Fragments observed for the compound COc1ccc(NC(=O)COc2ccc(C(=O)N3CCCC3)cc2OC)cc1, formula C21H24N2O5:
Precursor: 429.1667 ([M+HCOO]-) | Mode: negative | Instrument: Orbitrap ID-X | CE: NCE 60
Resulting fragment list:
44.9979 (37), 205.0745 (100), 220.0982 (14), 295.1092 (6)
